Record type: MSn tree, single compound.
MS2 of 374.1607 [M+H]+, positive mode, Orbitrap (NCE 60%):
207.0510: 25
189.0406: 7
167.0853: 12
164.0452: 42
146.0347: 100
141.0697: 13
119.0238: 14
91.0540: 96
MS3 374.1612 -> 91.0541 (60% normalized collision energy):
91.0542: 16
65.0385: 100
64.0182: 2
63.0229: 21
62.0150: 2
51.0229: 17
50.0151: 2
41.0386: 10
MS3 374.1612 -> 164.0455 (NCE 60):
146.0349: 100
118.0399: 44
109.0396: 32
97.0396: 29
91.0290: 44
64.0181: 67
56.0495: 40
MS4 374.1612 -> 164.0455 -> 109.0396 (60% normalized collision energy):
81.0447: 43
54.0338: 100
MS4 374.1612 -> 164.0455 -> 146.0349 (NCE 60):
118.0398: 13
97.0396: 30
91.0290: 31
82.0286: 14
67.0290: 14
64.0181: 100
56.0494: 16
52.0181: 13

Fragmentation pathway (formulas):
C21H20N5O2+ -(C14H13N5O2)-> C7H7+
{"formula": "C21H19N5O2", "smiles": "NC(=O)c1cnn2c(C(=O)N3C4C=C(c5ccccc5)CC3CC4)ccnc12"}
